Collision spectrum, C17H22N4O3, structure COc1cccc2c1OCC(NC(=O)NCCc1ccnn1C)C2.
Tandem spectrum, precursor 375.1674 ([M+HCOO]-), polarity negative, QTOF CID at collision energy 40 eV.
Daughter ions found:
95.063 [51] = C5H7N2-, 122.037 [559], 129.034 [23] = C9H5O-, 133.030 [26] = C8H5O2-, 149.054 [23], 162.054 [77], 163.064 [1000] = C7H7N4O-, 167.091 [29], 178.088 [895] = C10H12NO2-, 179.095 [44] = C8H11N4O-, 206.067 [45], 221.095 [59] = C11H13N2O3-
Collision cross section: 197.7
